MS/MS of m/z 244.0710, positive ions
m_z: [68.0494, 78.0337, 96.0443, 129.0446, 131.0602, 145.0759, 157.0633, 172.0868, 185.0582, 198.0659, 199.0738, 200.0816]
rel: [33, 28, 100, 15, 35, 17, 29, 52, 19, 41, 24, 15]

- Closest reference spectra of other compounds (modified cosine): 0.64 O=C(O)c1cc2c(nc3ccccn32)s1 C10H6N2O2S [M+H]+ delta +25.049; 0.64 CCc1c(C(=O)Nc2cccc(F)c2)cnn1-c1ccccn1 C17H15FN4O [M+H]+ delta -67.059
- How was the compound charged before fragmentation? [M+H]+
- Possible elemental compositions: C10H11F2N3S (-1.9 ppm), C12H9N3O3 (-2.7 ppm), C12H12ClF2N (+4.5 ppm); 8 CHNOPSFCl formulas within 5 ppm
- Which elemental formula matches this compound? C12H9N3O3
- Identify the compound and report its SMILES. Cn1c(C(=O)O)cc2c(=O)n3ccccc3nc21
- Which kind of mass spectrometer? Orbitrap ID-X
- Which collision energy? NCE 60%
